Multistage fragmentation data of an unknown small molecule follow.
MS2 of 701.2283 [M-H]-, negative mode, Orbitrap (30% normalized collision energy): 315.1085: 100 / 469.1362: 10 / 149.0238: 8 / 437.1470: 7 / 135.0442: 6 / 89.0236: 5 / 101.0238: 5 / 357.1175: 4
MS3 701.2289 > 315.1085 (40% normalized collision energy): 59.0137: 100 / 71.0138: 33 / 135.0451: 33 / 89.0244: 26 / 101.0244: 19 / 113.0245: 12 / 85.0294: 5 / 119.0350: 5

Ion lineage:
C31H41O18- -(C17H22O10)-> C14H19O8-
FORMULA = C31H42O18
SMILES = O=C(CC1C(C(=O)OC)=COC(OC2OC(CO)C(O)C(O)C2O)C1=CC)OCC1OC(OCCc2ccc(O)c(O)c2)C(O)C(O)C1O
NAME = Neonuezhenide
MAIN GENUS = Ligustrum
